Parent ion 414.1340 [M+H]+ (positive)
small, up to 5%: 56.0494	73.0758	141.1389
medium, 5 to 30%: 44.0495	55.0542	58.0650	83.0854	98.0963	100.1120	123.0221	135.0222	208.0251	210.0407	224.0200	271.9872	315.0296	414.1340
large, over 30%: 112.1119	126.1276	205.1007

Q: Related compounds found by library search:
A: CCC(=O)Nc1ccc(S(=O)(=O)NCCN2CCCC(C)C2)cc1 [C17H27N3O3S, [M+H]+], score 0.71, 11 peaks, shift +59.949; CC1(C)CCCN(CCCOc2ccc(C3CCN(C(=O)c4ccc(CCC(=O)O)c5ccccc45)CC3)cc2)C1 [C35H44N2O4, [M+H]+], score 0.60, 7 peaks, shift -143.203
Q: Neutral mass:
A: 413.1265
Q: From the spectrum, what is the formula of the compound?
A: C18H27N3O2S3
Q: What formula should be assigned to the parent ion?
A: C18H28N3O2S3+
Q: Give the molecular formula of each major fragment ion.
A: 205.1007 C8H17N2O2S+; 126.1276 C8H16N+; 112.1119 C7H14N+
Q: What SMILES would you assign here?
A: CC(C)c1csc(-c2ccc(S(=O)(=O)NCCN3CCCCC3C)s2)n1
Q: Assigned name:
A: N-[2-(2-METHYLPIPERIDIN-1-YL)ETHYL]-5-[4-(PROPAN-2-YL)-1,3-THIAZOL-2-YL]THIOPHENE-2-SULFONAMIDE
Q: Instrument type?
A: Orbitrap ID-X
Q: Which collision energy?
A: NCE 45%
